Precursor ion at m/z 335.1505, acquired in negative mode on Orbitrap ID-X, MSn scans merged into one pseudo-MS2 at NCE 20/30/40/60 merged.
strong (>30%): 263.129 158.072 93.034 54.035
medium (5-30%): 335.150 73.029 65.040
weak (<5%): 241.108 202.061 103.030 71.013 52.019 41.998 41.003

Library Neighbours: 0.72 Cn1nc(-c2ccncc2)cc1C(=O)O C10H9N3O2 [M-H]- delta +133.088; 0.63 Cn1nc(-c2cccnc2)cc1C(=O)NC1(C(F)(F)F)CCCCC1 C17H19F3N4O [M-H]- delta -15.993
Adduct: [M-H]-
Formula: C19H20N4O2
Smiles: CC(Oc1ccccc1)C(=O)NCc1cc(-c2ccncc2)nn1C
